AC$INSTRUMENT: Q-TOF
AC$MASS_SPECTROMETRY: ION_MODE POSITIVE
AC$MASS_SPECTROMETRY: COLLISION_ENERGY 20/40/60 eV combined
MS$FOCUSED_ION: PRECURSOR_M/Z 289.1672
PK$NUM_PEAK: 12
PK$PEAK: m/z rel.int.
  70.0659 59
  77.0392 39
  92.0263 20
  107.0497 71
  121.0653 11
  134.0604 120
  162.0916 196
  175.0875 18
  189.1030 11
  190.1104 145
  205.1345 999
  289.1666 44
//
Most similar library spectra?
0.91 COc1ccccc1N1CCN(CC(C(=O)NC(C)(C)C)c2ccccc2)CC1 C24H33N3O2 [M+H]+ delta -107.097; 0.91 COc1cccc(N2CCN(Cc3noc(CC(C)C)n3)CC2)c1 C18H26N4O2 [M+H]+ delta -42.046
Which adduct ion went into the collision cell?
[M+H]+
Candidate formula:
C15H20N4O2
Peak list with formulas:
205.1345 C12H17N2O+, 190.1104 C11H14N2O+, 162.0916 C10H12NO+, 134.0604 C8H8NO+, 107.0497 C7H7O+
What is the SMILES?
COc1cccc(N2CCN(Cc3nnc(C)o3)CC2)c1
